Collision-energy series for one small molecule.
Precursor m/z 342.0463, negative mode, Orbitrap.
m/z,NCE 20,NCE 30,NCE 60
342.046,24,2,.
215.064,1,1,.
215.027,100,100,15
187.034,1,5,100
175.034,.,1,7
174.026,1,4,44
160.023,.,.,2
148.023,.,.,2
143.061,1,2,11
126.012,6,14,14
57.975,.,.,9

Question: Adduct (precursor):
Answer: [M-H]-
Question: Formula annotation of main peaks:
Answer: 187.034 C10H7N2S-; 174.026 C9H6N2S-; 143.061 C9H7N2-; 126.012 C6H5ClN-
Question: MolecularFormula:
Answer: C17H14ClN3OS
Question: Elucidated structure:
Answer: O=C(CSc1ncc(-c2ccccc2)[nH]1)Nc1cccc(Cl)c1
